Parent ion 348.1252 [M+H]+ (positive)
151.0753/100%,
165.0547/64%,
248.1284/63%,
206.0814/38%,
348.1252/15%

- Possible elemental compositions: C21H18ClN3 (-2.9 ppm), C18H21NO4S (-3.5 ppm), C14H23ClN3O3P (+3.9 ppm); 36 CHNOPSFCl formulas within 5 ppm
- Molecular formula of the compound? C18H21NO4S
- Note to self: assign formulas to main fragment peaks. 248.1284 C14H18NO3+, 206.0814 C11H12NO3+, 165.0547 C9H9O3+
- For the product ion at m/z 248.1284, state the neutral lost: C4H4OS
- SMILES: COc1cc(OC)cc(C(=O)N2CCC(Oc3ccsc3)CC2)c1
- Which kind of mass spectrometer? Orbitrap ID-X
- Collision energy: NCE 20%
